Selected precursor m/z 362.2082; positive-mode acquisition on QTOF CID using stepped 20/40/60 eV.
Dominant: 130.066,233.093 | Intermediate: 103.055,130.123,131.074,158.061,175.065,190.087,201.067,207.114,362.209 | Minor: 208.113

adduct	[M+H]+
neutral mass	361.2002
candidate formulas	C19H27N3O4 (+2.1 ppm), C17H32NO5P (-2.5 ppm), C17H32FN3S2 (-3.4 ppm), C16H29ClFN5O (-9.8 ppm); 36 CHNOPSFCl formulas within 10 ppm
formula	C19H27N3O4
fragments	233.093 C12H13N2O3+; 207.114 C11H15N2O2+; 158.061 C10H8NO+; 131.074 C9H9N+; 130.066 C9H8N+
smiles	COC(=O)c1ccc(CNC(=O)NC2CCCCC2OC)nc1C1CC1
